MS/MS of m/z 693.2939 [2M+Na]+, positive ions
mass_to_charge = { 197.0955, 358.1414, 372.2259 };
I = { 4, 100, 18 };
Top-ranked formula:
C21H21NO3
Can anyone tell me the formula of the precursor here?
C42H42N2NaO6+
What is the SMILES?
COc1ccc(C(NC(=O)c2cc(C)oc2C)c2ccccc2)cc1
MS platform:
Bruker timsTOF Pro 2
Energy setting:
20/40/60 eV combined
CCS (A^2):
274.2
